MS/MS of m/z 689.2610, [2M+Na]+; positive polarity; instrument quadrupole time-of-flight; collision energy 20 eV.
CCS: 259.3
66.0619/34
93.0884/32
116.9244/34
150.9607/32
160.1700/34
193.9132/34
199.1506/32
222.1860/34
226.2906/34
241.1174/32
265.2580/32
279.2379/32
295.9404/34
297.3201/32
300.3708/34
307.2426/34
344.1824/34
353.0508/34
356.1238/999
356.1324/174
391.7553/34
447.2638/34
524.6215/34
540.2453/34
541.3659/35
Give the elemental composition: C16H20ClN5O. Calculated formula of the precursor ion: C32H40Cl2N10NaO2+. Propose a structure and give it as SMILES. CCn1cc(C(=O)NCCN2CCc3c(Cl)cccc3C2)nn1.
